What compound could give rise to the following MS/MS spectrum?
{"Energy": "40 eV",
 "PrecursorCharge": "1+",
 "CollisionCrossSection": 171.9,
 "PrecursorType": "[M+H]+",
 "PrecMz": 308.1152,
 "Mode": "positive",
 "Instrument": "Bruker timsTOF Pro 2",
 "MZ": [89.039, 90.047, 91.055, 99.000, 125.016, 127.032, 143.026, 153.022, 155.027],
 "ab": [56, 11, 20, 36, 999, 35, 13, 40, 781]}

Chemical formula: C15H18ClN3O2
Report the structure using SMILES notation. COc1cc(Cl)ccc1CN1CCC(c2nc(C)no2)C1
